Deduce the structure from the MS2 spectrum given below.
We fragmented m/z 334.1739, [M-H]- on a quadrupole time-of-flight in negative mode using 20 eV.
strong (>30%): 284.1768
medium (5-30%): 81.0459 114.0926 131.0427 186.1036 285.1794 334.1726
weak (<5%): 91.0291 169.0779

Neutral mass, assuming [M-H]-: 334.1739 + 1.0073 = 335.1812 Da.
For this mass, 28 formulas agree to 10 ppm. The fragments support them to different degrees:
C18H23F2N3O +0.8 ppm, 95%
C8H21F4N9O +2.0 ppm, 74%
C11H26N7O3P -6.9 ppm, 81%
C17H25N3O4 -9.9 ppm, 82%
The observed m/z 131.0427 matches C5H5F2N2-, which is contained in C18H23F2N3O and absent from C17H25N3O4.
Formula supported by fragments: C18H23F2N3O, +0.8 ppm, RDBE 8.
MS2 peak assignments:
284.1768 C17H22N3O-, loss of CF2
186.1036 C11H12N3-, loss of C7H10F2O
131.0427 C5H5F2N2-, loss of C13H17NO
114.0926 C6H12NO-, loss of C12H10F2N2
81.0459 C4H5N2-, loss of C14H17F2NO
Rough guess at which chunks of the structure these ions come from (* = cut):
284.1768 *n1ccnc1CC(NC(=O)CCC(C)C)c1ccccc1
186.1036 *NC(Cc1nccn1*)c1ccccc1
131.0427 *Cc1nccn1C(F)F
114.0926 *NC(=O)CCC(C)C
It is N-{2-[1-(difluoromethyl)-1H-imidazol-2-yl]-1-phenylethyl}-4-methylpentanamide, C18H23F2N3O; SMILES string CC(C)CCC(=O)NC(Cc1nccn1C(F)F)c1ccccc1.
